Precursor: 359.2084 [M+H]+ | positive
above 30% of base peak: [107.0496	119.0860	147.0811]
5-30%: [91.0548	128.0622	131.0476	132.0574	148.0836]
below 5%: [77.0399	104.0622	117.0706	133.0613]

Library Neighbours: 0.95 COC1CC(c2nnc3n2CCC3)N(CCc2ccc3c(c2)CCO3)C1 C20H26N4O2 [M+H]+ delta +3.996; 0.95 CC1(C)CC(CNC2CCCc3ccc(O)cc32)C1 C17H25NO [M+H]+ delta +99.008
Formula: C19H26N4O3
Precursor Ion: C19H27N4O3+
Fragments: 147.0811 C10H11O+, 119.0860 C9H11+, 107.0496 C7H7O+
Smiles: CN(C)Cc1nc(C(C)(C)NC(=O)C2CCCc3c(O)cccc32)no1
Instrument: Bruker timsTOF Pro 2
Collision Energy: 60 eV
Ccs: 179.3
